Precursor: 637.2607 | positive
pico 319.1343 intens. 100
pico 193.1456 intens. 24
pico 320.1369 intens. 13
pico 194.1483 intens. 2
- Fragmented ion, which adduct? [2M+H]+
- What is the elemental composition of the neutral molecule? C14H18N6OS
- What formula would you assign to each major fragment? 319.1343 C14H19N6OS+; 193.1456 C10H17N4+
- So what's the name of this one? 4-{5H,6H,7H-pyrrolo[2,1-c][1,2,4]triazol-3-yl}-N-(1,3-thiazol-2-yl)piperidine-1-carboxamide
- Annotation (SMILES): O=C(Nc1nccs1)N1CCC(c2nnc3n2CCC3)CC1
- Instrument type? Bruker timsTOF Pro 2
- Collision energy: 20 eV
- CCS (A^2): 231.4
